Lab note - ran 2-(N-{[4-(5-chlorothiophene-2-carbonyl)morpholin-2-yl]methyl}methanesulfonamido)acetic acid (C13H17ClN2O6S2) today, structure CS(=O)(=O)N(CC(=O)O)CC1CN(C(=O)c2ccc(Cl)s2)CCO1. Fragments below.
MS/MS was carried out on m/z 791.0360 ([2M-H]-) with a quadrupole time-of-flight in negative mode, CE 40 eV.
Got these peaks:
mz 395.0144 intensity 100 "C13H16ClN2O6S2-"
mz 317.0368 intensity 21 "C12H14ClN2O4S-"
mz 78.9874 intensity 3 "CH3O2S-"
